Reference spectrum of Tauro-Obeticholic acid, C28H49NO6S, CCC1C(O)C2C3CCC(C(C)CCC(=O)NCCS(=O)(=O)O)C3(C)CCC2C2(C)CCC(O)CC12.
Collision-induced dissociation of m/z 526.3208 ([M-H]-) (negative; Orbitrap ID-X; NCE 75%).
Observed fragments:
79.957 999
80.965 372
94.981 35
106.981 519
124.007 579
526.323 256
